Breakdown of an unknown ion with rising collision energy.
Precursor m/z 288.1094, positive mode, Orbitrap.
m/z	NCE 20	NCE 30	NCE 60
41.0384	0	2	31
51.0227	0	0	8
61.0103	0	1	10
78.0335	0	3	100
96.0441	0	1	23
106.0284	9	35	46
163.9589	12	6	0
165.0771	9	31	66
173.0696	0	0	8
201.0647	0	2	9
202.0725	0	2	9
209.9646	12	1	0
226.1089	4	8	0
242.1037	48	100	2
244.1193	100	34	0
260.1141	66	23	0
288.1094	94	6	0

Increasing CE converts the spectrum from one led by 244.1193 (C12H14N5O+) to one led by 78.0335 (C5H4N+).
Adduct: [M+H]+
Formula: C13H13N5O3
Smiles: Cc1nnc(NC(=O)c2ccc(C(=O)O)nc2)n1C1CC1
